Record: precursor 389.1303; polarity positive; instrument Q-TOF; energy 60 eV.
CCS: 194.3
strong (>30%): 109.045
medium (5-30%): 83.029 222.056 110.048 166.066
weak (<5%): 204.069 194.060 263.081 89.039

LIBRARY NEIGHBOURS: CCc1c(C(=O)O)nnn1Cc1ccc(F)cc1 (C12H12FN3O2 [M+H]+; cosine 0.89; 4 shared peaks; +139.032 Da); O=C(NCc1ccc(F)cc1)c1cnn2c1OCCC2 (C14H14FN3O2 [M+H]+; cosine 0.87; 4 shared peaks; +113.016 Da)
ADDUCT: [M+H]+
FORMULA: C23H17FN2O3
NAME: 3-(1,3-dioxo-2,3-dihydro-1H-isoindol-2-yl)-N-[(3-fluorophenyl)methyl]-N-methylbenzamide
SMILES: c1cccc2c1C(=O)N(c1cccc(C(=O)N(C)Cc3cccc(F)c3)c1)C2=O
